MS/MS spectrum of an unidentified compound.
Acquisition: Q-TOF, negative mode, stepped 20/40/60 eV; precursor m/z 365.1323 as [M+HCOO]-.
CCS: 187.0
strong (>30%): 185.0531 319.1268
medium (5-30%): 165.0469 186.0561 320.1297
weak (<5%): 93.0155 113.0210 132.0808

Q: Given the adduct [M+HCOO]-, what is the neutral mass? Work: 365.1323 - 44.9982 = 320.1341 Da.
Elemental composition C17H18F2N2O2 (+1.4 ppm, RDBE 9), picked from 47 formulas within 10 ppm.
Assign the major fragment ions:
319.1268 C17H17F2N2O2-, loss of formic acid from the adduct (CH2O2)
185.0531 C8H7F2N2O-, loss of C10H12O3
165.0469 C8H6FN2O-, loss of C10H13FO3
The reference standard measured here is 1-[(2,5-difluorophenyl)methyl]-3-[(2S)-1-hydroxy-3-phenylpropan-2-yl]urea, C17H18F2N2O2, O=C(NCc1cc(F)ccc1F)NC(CO)Cc1ccccc1.
